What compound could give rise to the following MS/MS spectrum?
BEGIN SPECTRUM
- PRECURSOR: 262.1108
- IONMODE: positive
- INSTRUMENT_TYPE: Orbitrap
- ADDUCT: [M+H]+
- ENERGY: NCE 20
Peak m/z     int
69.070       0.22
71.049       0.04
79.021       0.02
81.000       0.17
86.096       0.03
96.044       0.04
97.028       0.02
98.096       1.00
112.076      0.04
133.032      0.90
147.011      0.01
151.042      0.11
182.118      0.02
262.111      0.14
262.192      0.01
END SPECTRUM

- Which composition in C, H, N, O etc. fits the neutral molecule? C11H19NO4S
- Molecular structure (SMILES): CS(=O)(=O)CC1(C(=O)NC2CCCC2)COC1
